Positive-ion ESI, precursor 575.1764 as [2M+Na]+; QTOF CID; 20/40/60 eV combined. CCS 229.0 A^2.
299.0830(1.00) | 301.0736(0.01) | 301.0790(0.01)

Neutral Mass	276.0932
Formula	C14H16N2O2S
